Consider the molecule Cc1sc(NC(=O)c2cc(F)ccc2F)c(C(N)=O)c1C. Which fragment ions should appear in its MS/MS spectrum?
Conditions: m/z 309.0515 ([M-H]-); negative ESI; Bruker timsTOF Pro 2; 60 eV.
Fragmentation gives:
INTENSE: 93.014 [C6H2F-]
MODERATE: 73.008 [C6H-] 113.021 [C6H3F2-]
FAINT: 72.000 [C6-] 152.017 [C7H6NOS-]
